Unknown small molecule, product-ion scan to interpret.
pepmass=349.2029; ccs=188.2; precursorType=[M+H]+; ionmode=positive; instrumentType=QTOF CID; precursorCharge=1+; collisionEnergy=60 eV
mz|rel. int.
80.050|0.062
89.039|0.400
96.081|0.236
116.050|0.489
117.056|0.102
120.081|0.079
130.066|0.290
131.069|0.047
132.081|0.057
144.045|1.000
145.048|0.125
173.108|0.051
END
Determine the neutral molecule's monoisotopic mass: 348.1950. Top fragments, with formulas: 144.045 C9H6NO+, 132.081 C9H10N+, 130.066 C9H8N+, 120.081 C8H10N+, 116.050 C8H6N+, 96.081 C6H10N+, 89.039 C7H5+, 80.050 C5H6N+. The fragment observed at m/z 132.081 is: C9H10N+. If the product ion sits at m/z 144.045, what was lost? C12H19N3. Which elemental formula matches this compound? C21H24N4O. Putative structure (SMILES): CN(CC1CCN(C)C1c1cccnc1)C(=O)c1cc2ccccc2[nH]1.
